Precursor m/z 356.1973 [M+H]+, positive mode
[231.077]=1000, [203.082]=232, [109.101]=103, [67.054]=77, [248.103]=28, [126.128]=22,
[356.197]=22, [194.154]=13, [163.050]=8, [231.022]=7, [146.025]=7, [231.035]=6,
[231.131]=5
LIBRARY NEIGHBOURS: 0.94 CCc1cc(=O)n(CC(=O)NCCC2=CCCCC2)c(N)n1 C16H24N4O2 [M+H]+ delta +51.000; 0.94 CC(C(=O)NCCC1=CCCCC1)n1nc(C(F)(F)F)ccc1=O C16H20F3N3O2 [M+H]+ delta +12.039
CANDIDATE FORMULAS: C20H25N3O3 (+1.2 ppm), C12H29N5O5S (+3.1 ppm), C15H34ClN3S2 (+4.9 ppm); 21 CHNOPSFCl formulas within 5 ppm
FORMULA: C20H25N3O3
PRECURSOR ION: C20H26N3O3+
SMILES: O=C(CCCn1c(=O)[nH]c2ccccc2c1=O)NCCC1=CCCCC1
INSTRUMENT: Orbitrap ID-X
COLLISION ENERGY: NCE 30%
